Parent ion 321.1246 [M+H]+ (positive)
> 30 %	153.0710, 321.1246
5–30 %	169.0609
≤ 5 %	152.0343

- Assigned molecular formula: C16H17FN2O4
- Inferred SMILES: COc1ccc(C(C)NC(=O)c2c[nH]c(=O)cc2OC)cc1F
- Instrument: Orbitrap ID-X
- Which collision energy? NCE 15
